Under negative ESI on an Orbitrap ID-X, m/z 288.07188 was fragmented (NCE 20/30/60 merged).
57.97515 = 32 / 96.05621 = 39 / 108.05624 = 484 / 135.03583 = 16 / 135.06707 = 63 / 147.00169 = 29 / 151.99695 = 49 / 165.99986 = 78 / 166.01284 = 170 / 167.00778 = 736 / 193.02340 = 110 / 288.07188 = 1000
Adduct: [M-H]-
Formula: C13H12FN5S
Smiles: Cc1nc(C2CN(c3nc4cccc(F)c4s3)C2)n[nH]1
